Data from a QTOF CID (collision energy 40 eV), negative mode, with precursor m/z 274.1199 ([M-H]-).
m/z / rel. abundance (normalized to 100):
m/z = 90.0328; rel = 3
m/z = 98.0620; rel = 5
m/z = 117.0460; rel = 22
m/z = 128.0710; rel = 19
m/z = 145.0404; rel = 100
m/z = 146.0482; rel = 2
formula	C14H17N3O3
smiles	CC1OCCC1C(=O)NCc1ccc2[nH]c(=O)[nH]c2c1
